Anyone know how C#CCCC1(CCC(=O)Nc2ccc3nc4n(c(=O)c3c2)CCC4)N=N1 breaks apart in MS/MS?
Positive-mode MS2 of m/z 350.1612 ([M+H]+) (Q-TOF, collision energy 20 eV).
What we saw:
STRONG [>30%]:
322.1555 [C19H20N3O2+]
MEDIUM [5-30%]:
228.0775 [C12H10N3O2+]	201.0905
WEAK [<5%]:
242.0931 [C13H12N3O2+]
CCS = 190.8
